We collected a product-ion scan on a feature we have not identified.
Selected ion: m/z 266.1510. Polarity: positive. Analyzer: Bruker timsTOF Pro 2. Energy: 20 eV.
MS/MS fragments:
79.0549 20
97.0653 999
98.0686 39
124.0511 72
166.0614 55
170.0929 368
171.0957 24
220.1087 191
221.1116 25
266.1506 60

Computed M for [M+H]+: 266.1510 - 1.0073 = 265.1437
10 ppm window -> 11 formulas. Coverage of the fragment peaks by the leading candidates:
C11H24NO4P -2.2 ppm, 94%
C13H19N3O3 +4.1 ppm, 95%
C11H21F2N3S +4.9 ppm, 92%
C8H20ClN7O +7.3 ppm, 90%
C7H20N7O2P +8.0 ppm, 88%
Highest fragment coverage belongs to C13H19N3O3, which deviates by +4.1 ppm and has RDBE 6.
Proposed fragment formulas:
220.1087 C11H14N3O2+, loss of ethanol (C2H6O)
170.0929 C7H12N3O2+, loss of C6H8O
166.0614 C7H8N3O2+, loss of C6H12O
124.0511 C5H6N3O+, loss of C8H14O2
97.0653 C6H9O+, loss of C7H11N3O2
Product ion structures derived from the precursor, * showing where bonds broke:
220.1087 *C(=O)c1cn(C)nc1NC(=O)C1CC1(C)C
170.0929 *Nc1nn(C)cc1C(=O)OCC
166.0614 *Nc1nn(C)cc1C(=O)OCC
97.0653 *C(=O)C1CC1(C)C
Note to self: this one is CCOC(=O)c1cn(C)nc1NC(=O)C1CC1(C)C, C13H19N3O3.
